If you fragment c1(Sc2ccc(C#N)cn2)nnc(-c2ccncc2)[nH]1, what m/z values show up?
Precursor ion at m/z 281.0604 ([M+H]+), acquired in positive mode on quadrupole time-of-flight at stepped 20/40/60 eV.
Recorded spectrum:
m/z;RA;annotation
78.0343;4;C5H4N+
79.0419;11;C5H5N+
103.0295;4;C6H3N2+
105.0456;82;C6H5N2+
118.0533;3;
123.0148;14;
149.0172;3;
150.0254;5;
193.0639;3;
194.0717;8;
195.0768;5;
220.0742;5;
221.0823;17;
222.0805;6;
226.0435;3;
253.0546;7;
281.0611;100;C13H9N6S+
CCS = 169.1
